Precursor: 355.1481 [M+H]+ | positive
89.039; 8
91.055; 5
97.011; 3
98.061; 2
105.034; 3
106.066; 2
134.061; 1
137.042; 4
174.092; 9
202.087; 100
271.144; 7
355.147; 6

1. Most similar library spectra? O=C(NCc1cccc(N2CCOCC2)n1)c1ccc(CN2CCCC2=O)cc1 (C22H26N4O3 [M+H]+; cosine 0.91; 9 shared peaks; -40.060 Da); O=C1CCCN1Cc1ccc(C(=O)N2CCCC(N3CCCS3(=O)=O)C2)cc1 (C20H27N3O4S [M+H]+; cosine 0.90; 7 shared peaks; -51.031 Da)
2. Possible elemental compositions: C20H22N2O2S (+1.8 ppm), C12H18N8O5 (+2.3 ppm), C13H24F5O3P (+7.1 ppm); 80 CHNOPSFCl formulas within 10 ppm
3. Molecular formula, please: C20H22N2O2S
4. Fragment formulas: 271.144 C16H19N2O2+, 202.087 C12H12NO2+, 174.092 C11H12NO+, 137.042 C8H9S+, 91.055 C7H7+, 89.039 C7H5+
5. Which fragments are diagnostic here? 105.034 = benzoyl, 91.055 = benzyl/tropylium
6. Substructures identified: amide, lactam, benzene ring, pyrrolidine, thiophene
7. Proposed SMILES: O=C1CCCN1Cc1ccc(C(=O)N2CCCC2c2cccs2)cc1
8. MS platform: Bruker timsTOF Pro 2
9. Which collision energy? 20/40/60 eV combined
10. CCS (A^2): 180.8
